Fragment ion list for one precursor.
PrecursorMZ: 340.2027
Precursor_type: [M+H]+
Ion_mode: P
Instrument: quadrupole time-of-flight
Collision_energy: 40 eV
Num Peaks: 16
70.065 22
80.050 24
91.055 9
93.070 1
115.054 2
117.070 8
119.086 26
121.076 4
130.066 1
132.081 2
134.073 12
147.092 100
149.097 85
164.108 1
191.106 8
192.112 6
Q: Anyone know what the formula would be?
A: C20H25N3O2
Q: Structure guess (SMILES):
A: COc1ccc(C)cc1C(C)NC(=O)N1CCCC1c1ccncc1
